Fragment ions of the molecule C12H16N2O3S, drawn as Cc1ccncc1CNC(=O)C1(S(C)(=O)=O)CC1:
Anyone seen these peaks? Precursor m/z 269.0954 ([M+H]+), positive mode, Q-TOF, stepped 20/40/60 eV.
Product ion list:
77.039 = 7 (C6H5+)
78.036 = 2
79.055 = 5
94.066 = 11 (C6H8N+)
106.066 = 63 (C7H8N+)
121.077 = 18 (C7H9N2+)
147.012 = 3 (C5H7O3S+)
269.096 = 100 (C12H17N2O3S+)
CCS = 160.8
